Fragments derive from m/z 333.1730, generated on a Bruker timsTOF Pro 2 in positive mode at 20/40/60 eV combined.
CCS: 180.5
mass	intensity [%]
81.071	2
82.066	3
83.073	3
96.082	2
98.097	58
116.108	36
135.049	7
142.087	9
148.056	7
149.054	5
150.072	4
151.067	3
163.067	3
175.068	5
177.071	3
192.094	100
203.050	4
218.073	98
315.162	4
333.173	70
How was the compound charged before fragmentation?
[M+H]+
Formulas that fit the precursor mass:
C17H21FN4O2 (+2.6 ppm), C12H21F5N4O (+6.5 ppm), C10H18F2N10O (+7.3 ppm); 41 CHNOPSFCl formulas within 10 ppm
So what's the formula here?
C17H21FN4O2
What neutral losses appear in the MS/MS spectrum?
H2O (water) to 315.162
Top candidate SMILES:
CC(O)C1CCCN1C(=O)Nc1cc(-c2ccc(F)cc2)n(C)n1
